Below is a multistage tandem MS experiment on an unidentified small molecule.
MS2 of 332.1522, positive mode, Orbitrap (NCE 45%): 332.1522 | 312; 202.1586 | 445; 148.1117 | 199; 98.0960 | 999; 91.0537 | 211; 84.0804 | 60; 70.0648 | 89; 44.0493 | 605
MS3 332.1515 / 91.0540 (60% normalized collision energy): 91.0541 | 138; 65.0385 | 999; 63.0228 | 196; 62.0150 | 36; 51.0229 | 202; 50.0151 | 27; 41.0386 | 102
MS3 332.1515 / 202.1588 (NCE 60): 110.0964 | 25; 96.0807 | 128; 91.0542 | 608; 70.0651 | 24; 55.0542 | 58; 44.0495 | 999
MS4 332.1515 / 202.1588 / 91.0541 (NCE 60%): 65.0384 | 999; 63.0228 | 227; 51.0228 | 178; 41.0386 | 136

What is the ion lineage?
C18H23ClN3O+, minus C11H16ClN3O gives C7H7+
C18H23ClN3O+, minus C4H3ClN2O gives C14H20N+, minus C7H13N gives C7H7+
Adduct	[M+H]+
Formula	C18H22ClN3O
Smiles	Clc1cnc(OC2CCN(CCCc3ccccc3)CC2)nc1
